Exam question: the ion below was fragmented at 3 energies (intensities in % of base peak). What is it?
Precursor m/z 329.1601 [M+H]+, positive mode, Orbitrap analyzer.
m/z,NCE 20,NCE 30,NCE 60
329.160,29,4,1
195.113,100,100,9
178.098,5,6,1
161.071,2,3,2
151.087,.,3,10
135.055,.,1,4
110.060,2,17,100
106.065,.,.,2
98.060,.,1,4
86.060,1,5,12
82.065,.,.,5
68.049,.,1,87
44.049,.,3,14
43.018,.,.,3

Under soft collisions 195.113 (C10H15N2O2+) leads; under hard collisions 110.060 (C6H8NO+) leads.
{"fragments": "195.113 C10H15N2O2+; 110.060 C6H8NO+; 86.060 C4H8NO+; 68.049 C4H6N+; 44.049 C2H6N+", "formula": "C17H20N4O3", "smiles": "Cc1noc(C)c1CCC(=O)NCCn1cc(-c2ccco2)cn1"}
